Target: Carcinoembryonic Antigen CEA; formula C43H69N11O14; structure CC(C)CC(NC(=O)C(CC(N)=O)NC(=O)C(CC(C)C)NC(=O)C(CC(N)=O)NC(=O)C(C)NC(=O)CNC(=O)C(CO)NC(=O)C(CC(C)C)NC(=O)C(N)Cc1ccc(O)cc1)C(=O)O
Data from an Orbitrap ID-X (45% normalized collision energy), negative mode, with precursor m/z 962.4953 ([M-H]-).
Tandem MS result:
{"data": [[96.008, 35], [98.024, 65], [130.087, 25], [165.102, 20], [166.086, 14], [201.098, 26], [208.108, 20], [209.092, 29, "C10H13N2O3-"], [226.119, 100, "C10H16N3O3-"], [227.103, 32, "C10H15N2O4-"], [292.166, 17, "C15H22N3O3-"], [349.187, 56]]}
